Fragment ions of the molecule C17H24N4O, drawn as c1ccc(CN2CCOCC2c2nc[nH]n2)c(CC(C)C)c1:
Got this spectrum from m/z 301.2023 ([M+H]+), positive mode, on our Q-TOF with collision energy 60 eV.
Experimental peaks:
strong (>30%): 105.070 [C8H9+]
medium (5-30%): 77.039 [C6H5+] 79.055 [C6H7+] 91.055 [C7H7+] 103.055 [C8H7+]
weak (<5%): 117.070 [C9H9+] 119.086 [C9H11+]
